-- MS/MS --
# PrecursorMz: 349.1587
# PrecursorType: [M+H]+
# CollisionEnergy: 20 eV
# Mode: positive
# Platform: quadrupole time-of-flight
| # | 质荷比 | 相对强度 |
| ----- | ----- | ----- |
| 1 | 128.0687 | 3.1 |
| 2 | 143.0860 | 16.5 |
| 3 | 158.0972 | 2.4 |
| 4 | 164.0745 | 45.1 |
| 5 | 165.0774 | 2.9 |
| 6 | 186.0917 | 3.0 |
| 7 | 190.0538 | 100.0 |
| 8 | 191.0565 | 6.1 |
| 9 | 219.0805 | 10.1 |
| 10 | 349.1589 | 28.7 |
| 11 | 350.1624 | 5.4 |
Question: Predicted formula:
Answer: C18H24N2O3S
Question: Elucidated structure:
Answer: C1(CS(C)(=O)=O)CCN(C(=O)NCC2C3Cc4ccccc4C23)C1
Question: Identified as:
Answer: N-({1H,1aH,6H,6aH-cyclopropa[a]inden-1-yl}methyl)-3-(methanesulfonylmethyl)pyrrolidine-1-carboxamide
